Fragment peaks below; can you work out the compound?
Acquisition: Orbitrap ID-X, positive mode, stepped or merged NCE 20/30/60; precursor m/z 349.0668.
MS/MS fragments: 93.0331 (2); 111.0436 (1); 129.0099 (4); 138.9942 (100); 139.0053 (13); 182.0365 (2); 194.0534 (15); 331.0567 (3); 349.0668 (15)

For [M+H]+ the neutral molecule weighs 349.0668 - 1.0073 = 348.0595.
5 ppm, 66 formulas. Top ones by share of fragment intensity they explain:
C11H8F4N6O3 +0.4 ppm, 100%
C10H9N10O3P -0.4 ppm, 100%
C11H9ClN10O2 -0.9 ppm, 100%
C13H12ClF3N4O2 -1.6 ppm, 100%
Fragment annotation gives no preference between C13H12ClF3N4O2 and C11H8F4N6O3; C13H12ClF3N4O2 is the formula (-1.6 ppm, RDBE 8).
What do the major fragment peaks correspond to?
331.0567 C13H11ClF3N4O+, loss of water (H2O)
194.0534 C6H7F3N3O+, loss of C7H6ClNO
138.9942 C7H4ClO+, loss of C6H9F3N4O
Likely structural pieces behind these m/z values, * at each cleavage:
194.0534 *CCn1nc(C(F)(F)F)n(C)c1=O
138.9942 *C(=O)c1ccccc1Cl
The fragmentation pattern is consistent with c1(C(F)(F)F)nn(CCNC(=O)c2ccccc2Cl)c(=O)n1C, formula C13H12ClF3N4O2.
